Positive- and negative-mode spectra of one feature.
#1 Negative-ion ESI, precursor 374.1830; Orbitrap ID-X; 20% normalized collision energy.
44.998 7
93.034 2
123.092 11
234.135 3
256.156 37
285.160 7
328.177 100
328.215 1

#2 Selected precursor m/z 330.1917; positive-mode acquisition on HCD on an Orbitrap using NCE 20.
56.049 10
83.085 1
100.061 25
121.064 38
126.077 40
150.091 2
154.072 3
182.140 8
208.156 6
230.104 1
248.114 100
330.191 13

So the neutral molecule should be 329.1848 from 374.1830 as [M+HCOO]-; 329.1844 from 330.1917 as [M+H]+.
1. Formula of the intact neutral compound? C17H23N5O2
2. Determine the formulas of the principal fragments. from the [M+H]+ precursor, 248.114 C11H14N5O2+; 126.077 C4H8N5+; 121.064 C8H9O+; 100.061 C2H6N5+; 56.049 C3H6N+
3. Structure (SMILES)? C1CCCC(n2nnnc2CNC(=O)C(C)Oc2ccccc2)C1
